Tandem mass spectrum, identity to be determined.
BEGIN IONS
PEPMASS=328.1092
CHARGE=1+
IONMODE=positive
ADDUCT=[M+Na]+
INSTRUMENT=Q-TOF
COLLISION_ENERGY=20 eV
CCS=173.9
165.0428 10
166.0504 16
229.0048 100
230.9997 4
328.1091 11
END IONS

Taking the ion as [M+Na]+, the neutral mass is 328.1092 - 22.9892 = 305.1200 Da.
Within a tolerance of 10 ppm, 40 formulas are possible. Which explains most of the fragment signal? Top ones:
C15H19N3O2S +0.6 ppm, 97%
C10H22F3N3S2 -2.4 ppm, 89%
C10H14F3N7O -4.0 ppm, 89%
C12H18ClF2N5 -6.2 ppm, 89%
Preferred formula C15H19N3O2S -- +0.6 ppm, RDBE 8, strongest fragment support.
My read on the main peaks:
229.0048 C9H6N2NaO2S+, loss of C6H13N
166.0504 C9H7N2Na+, loss of C6H12NO2S
165.0428 C9H6N2Na+, loss of C6H13NO2S
Suggested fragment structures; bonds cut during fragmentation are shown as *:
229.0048 *S(=O)(=O)Nc1cccc2cccnc12
166.0504 *Nc1cccc2cccnc12
165.0428 *Nc1cccc2cccnc12
Result: N-(quinolin-8-yl)azepane-1-sulfonamide | C15H19N3O2S | O=S(=O)(Nc1cccc2cccnc12)N1CCCCCC1
